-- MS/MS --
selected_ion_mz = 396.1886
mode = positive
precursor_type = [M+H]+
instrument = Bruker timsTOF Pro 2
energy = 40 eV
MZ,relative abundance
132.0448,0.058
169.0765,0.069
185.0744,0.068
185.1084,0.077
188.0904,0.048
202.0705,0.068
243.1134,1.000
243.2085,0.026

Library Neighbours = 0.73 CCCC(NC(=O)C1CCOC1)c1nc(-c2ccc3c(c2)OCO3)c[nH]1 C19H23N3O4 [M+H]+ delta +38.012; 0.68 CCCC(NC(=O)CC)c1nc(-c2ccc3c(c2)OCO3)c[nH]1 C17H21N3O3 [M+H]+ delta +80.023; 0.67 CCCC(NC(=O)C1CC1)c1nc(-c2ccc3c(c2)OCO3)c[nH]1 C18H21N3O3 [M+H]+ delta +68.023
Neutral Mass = 395.1821
Candidate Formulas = C20H24F3N3O2 (-1.9 ppm), C22H28ClF2NO (-3.6 ppm), C11H26N9O5P (+4.7 ppm), C16H26N7O3P (-5.4 ppm), C17H30FNO6S (+8.9 ppm); 81 CHNOPSFCl formulas within 10 ppm
Formula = C20H24F3N3O2
Groups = secondary amine; benzene ring; pyrazole; trifluoromethyl
Smiles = Cn1cc(CNCC2(C(F)(F)F)CCC2)c(-c2ccc3c(c2)OCCCO3)n1
